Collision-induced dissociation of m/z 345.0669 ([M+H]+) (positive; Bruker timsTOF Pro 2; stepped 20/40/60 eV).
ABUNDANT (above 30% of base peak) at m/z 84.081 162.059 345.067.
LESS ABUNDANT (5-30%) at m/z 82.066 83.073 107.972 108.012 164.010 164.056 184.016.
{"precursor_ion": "C10H16F3N4O2S2+", "fragments": "162.059 C6H12NO2S+; 108.012 C2H6NO2S+; 84.081 C5H10N+", "formula": "C10H15F3N4O2S2", "rdbe": "4", "groups": "sulfonamide; piperidine; trifluoromethyl", "smiles": "CN(c1nc(C(F)(F)F)ns1)C1CCN(S(C)(=O)=O)CC1"}
